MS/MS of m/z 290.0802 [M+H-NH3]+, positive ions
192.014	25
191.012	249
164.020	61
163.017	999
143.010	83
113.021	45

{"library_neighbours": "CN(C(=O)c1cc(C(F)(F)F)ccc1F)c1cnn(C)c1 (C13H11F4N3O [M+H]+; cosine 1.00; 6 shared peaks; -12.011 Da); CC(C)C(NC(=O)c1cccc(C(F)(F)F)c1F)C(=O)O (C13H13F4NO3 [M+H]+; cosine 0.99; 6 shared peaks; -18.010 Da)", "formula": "C13H14F4N2O2", "fragments": "163.017 C7H3F4+; 143.010 C7H2F3+", "smiles": "CC(C)(CNC(=O)c1cc(C(F)(F)F)ccc1F)C(N)=O", "name": "3-{[2-fluoro-5-(trifluoromethyl)phenyl]formamido}-2,2-dimethylpropanamide", "instrument": "Bruker timsTOF Pro 2", "collision_energy": "60 eV", "ccs": "165.9"}
